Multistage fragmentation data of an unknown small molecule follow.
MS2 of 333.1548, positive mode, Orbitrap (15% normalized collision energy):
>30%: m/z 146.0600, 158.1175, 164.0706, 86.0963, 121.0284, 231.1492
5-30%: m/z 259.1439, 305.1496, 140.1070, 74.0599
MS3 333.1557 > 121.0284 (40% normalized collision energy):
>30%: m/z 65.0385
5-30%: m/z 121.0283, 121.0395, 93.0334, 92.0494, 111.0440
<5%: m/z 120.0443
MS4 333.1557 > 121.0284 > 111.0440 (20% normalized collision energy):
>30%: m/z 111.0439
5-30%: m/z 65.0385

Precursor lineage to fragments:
C16H21N4O4+ -(C9H16N4O2)-> C7H5O2+
- Anyone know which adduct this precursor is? [M+H]+
- Neutral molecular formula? C16H20N4O4
- Give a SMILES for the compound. CC(C)CC(NC(=O)C(C)n1nnc2ccccc2c1=O)C(=O)O
